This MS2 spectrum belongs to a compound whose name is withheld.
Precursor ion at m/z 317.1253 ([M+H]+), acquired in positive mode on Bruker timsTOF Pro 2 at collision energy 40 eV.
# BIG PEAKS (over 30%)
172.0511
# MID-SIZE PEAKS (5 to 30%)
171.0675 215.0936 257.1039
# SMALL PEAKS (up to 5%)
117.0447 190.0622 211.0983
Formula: C15H16N4O4
Smiles: O=C(O)CC1COCCN1C(=O)c1ncn(-c2ccccc2)n1
